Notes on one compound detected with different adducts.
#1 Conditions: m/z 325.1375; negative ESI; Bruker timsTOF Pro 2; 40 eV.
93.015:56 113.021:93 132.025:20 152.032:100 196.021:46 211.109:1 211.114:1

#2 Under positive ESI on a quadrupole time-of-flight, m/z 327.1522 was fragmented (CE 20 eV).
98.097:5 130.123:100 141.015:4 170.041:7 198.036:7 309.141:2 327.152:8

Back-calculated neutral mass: 326.1448 from 325.1375 as [M-H]-; 326.1449 from 327.1522 as [M+H]+.
What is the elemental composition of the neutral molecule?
C16H20F2N2O3
Which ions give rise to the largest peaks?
from the [M-H]- precursor, 196.021 C9H4F2NO2-; 152.032 C8H4F2N-; 132.025 C8H3FN-; 113.021 C6H3F2-; 93.015 C6H2F-
Output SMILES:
COCC1CCCN(C(=O)CNC(=O)c2cc(F)cc(F)c2)C1
What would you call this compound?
3,5-difluoro-N-{2-[3-(methoxymethyl)piperidin-1-yl]-2-oxoethyl}benzamide
